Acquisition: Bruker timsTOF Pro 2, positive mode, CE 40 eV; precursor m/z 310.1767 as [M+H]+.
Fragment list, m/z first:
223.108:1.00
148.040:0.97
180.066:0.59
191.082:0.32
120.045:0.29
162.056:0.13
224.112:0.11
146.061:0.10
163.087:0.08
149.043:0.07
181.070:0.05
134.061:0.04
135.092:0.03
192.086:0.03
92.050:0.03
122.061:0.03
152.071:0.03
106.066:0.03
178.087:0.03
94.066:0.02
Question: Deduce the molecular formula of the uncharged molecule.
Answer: C15H23N3O4
Question: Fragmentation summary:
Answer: 223.108 C11H15N2O3+; 191.082 C10H11N2O2+; 180.066 C9H10NO3+; 148.040 C8H6NO2+; 120.045 C7H6NO+
Question: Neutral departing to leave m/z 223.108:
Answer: C4H9NO
Question: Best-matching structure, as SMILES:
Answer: CCCNC(=O)CN1CCC(c2ocnc2C(=O)OC)CC1
